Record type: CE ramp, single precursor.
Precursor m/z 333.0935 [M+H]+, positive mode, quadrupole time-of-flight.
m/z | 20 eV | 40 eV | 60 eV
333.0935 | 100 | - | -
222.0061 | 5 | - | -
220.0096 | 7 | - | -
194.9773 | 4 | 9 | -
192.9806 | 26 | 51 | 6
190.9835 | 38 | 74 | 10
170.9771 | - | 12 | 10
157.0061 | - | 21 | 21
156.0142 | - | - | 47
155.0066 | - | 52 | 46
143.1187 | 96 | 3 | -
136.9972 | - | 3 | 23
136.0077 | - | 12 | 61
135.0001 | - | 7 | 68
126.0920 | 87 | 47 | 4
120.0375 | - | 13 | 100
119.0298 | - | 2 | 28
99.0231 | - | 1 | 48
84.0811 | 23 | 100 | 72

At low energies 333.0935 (C15H20Cl2FN2O+) dominates the spectrum; 120.0375 (C8H5F+) does so at high energies.
fragments	190.9835 C8H6Cl2F+; 156.0142 C8H6ClF+; 155.0066 C8H5ClF+; 143.1187 C7H15N2O+; 136.0077 C8H5Cl+; 135.0001 C8H4Cl+; 126.0920 C7H12NO+; 120.0375 C8H5F+
formula	C15H19Cl2FN2O
smiles	c1cc(F)c(Cl)c(C(C)NC2CCN(C(C)=O)CC2)c1Cl
